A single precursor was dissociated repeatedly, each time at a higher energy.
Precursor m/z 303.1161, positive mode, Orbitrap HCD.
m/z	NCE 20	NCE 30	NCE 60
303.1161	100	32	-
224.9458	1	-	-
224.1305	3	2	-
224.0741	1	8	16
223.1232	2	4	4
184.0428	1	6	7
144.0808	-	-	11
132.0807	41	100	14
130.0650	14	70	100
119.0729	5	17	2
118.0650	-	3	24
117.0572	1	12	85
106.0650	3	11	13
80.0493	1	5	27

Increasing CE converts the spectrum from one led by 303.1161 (C16H19N2O2S+) to one led by 130.0650 (C9H8N+).
Which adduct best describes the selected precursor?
[M+H]+
State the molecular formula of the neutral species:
C16H18N2O2S
Tentative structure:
C1CCC(c2cccnc2)N1c1ccccc1S(C)(=O)=O
